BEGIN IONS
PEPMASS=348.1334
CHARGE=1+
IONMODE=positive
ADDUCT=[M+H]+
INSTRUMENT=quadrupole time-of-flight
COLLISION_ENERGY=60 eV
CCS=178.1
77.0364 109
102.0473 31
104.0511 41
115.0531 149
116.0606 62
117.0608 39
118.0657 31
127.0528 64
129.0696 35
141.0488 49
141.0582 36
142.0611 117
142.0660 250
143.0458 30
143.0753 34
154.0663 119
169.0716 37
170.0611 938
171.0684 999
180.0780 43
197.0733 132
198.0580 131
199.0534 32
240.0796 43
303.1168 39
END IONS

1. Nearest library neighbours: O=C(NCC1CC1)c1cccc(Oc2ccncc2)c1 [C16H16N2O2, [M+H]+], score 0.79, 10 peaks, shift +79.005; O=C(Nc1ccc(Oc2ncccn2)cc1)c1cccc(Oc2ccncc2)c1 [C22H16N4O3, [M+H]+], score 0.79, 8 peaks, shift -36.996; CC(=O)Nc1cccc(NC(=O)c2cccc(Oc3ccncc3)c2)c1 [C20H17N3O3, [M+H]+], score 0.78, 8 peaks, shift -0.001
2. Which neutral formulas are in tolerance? C20H17N3O3 (-2.5 ppm), C13H22FN5OS2 (+3.3 ppm), C10H26N3O6PS (-5.4 ppm); 75 CHNOPSFCl formulas within 10 ppm
3. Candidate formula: C20H17N3O3
4. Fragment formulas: 171.0684 C11H9NO+; 170.0611 C11H8NO+; 142.0660 C10H8N+
5. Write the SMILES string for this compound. Cc1c(NC(=O)c2cccc(Oc3ccncc3)c2)cccc1C(N)=O
